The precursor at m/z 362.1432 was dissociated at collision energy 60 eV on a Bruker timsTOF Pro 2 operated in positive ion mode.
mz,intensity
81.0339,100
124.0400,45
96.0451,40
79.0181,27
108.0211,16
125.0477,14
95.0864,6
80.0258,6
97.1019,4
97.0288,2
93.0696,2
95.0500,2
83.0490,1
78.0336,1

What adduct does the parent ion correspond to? [M+H]+
Deduce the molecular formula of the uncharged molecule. C19H23NO4S
Notes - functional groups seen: amide, benzene ring, furan
Annotation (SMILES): c1(C(=O)NC2CCCCC2C)ccc(CS(=O)(=O)c2ccccc2)o1
